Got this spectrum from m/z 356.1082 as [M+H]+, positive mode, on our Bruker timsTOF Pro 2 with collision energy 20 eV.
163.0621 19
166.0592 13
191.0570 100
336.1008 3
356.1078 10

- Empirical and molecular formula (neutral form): C13H12F3N7O2
- Fragment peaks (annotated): 336.1008 C13H12F2N7O2+, 191.0570 C8H7N4O2+, 166.0592 C5H7F3N3+
- Which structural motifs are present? amide, pyrazole, pyrimidine, trifluoromethyl
- SMILES: Cn1nc(C(F)(F)F)cc1NC(=O)Cn1cnc2c(cnn2C)c1=O
